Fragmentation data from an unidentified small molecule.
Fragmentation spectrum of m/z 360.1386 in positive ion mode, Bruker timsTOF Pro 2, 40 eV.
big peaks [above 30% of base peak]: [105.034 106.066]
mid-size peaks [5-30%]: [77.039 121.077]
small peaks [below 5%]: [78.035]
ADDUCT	[M+H]+
FORMULA	C18H21N3O3S
NAME	1-benzoyl-N-methyl-N-[1-(pyridin-3-yl)ethyl]azetidine-3-sulfonamide
SMILES	CC(c1cccnc1)N(C)S(=O)(=O)C1CN(C(=O)c2ccccc2)C1
